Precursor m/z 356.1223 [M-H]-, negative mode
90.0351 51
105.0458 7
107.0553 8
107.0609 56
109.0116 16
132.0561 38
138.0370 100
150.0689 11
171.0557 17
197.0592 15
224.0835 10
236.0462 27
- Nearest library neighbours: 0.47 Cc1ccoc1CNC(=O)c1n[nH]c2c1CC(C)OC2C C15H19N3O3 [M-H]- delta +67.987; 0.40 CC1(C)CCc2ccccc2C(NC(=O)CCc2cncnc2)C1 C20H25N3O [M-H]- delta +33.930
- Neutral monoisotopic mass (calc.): 357.1300
- Candidate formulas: C16H18F3N3O3 (-1.3 ppm), C15H24N3O3PS (+5.5 ppm), C9H21F2N9S2 (-9.4 ppm); 76 CHNOPSFCl formulas within 10 ppm
- So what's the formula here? C16H18F3N3O3
- Peak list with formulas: 132.0561 C7H6N3-; 107.0609 C6H7N2-; 105.0458 C6H5N2-; 90.0351 C6H4N-
- Please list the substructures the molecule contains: amide, furan, pyrazole, trifluoromethyl
- Inferred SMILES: Cc1occ(C(F)(F)F)c1CNC(=O)c1n[nH]c2c1CC(C)OC2C
- Which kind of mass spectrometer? Bruker timsTOF Pro 2
- Collision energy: 60 eV
- Collision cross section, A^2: 193.1
